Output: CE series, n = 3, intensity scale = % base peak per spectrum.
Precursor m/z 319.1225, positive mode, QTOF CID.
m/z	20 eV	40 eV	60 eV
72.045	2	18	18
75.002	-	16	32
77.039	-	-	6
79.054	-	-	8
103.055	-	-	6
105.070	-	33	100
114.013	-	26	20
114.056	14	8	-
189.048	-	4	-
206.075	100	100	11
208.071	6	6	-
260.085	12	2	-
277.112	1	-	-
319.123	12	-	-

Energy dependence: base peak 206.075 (C10H12N3S+) at low CE -> 105.070 (C8H9+) at high CE.
Q: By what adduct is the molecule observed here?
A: [M+H]+
Q: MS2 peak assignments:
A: 260.085 C13H14N3OS+; 206.075 C10H12N3S+; 114.056 C5H8NO2+; 114.013 C3H4N3S+; 105.070 C8H9+; 72.045 C3H6NO+
Q: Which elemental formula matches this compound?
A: C15H18N4O2S
Q: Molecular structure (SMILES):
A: CC(=O)NCCC(=O)Nc1nnc(Cc2ccc(C)cc2)s1
